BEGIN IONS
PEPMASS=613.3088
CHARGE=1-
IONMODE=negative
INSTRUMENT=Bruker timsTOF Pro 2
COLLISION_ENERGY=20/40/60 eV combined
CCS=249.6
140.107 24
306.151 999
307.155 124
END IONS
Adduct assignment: [2M-H]-
What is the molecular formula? C17H22FNO3
Can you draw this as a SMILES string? CC(CCc1ccccc1F)C(=O)N1CCC(C(=O)O)CC1
